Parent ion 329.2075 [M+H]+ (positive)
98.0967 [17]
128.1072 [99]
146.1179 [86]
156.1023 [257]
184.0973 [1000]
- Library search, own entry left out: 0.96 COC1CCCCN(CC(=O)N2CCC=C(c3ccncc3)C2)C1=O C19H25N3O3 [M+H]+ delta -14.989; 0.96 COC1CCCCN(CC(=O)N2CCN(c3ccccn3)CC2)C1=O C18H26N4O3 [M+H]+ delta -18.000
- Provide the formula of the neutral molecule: C16H28N2O5
- Formula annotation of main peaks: 184.0973 C9H14NO3+; 156.1023 C8H14NO2+; 146.1179 C7H16NO2+; 128.1072 C7H14NO+
- Notes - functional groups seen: amide, lactam, alcohol, methoxy, piperidine
- Give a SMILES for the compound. COC1CCCCN(CC(=O)N2CCC(OCCO)CC2)C1=O
- Which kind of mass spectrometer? Bruker timsTOF Pro 2
- Collision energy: 20 eV
- Collision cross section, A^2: 178.4
